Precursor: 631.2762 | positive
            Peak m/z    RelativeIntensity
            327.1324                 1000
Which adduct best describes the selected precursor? [2M+Na]+. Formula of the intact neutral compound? C16H20N2O4. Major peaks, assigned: 327.1324 C16H20N2NaO4+. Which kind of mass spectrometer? Bruker timsTOF Pro 2. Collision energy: 20 eV. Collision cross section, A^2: 236.0.
